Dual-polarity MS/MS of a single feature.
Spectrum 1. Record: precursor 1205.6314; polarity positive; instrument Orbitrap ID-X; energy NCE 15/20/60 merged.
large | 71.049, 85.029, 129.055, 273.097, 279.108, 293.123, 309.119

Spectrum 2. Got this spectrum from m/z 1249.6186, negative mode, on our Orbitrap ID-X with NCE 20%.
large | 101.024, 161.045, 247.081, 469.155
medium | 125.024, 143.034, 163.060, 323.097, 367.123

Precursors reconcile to 1204.6241 from 1205.6314 as [M+H]+; 1204.6204 from 1249.6186 as [M+HCOO]-.
Determine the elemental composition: C59H96O25
Fragment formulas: from the [M+H]+ precursor, 309.119 C12H21O9+, 293.123 C12H21O8+, 273.097 C12H17O7+, 129.055 C6H9O3+, 85.029 C4H5O2+
Structure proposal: CC1OC(OC2C(CO)OC(OCC3OC(OC(=O)C45CCC(C)(C)CC4C4=CCC6C7(C)CCC(OC8OCC(O)C(O)C8OC8OC(C)C(O)C(O)C8O)C(C)(C)C7CCC6(C)C4(C)CC5)C(O)C(O)C3O)C(O)C2O)C(O)C(O)C1O
Compound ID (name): Hederasaponin B
Which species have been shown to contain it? Hedera helix, Eleutherococcus senticosus, Anemone flaccida and others
